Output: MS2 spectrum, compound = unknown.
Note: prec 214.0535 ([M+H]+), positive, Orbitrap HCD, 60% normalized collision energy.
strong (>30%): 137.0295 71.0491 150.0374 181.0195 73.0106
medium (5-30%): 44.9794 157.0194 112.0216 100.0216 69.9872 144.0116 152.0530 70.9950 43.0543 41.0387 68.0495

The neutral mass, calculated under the [M+H]+ assumption, is 214.0535 - 1.0073 = 213.0462 Da.
Of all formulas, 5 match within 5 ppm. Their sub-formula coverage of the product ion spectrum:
C7H5F2N5O 0.0 ppm, 24%
C9H11NO3S +1.2 ppm, 100%
C7H13F2NS2 +2.2 ppm, 33%
C6H12FNO4S -4.1 ppm, 43%
No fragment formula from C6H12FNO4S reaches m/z 137.0295, yet C9H11NO3S explains it as C7H7NS+.
The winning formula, C9H11NO3S, shows a +1.2 ppm deviation and RDBE 5.
Product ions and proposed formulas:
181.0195 C8H7NO2S+, loss of CH5O
157.0194 C6H7NO2S+, loss of C3H5O
152.0530 C8H10NS+, loss of CH2O3
150.0374 C8H8NS+, loss of CH4O3
144.0116 C5H6NO2S+, loss of C4H6O
137.0295 C7H7NS+, loss of C2H5O3
112.0216 C5H6NS+, loss of C4H6O3
100.0216 C4H6NS+, loss of C5H6O3
71.0491 C4H7O+, loss of C5H5NO2S
The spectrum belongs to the C9H11NO3S compound Cc1nc(C2CCCO2)sc1C(=O)O.
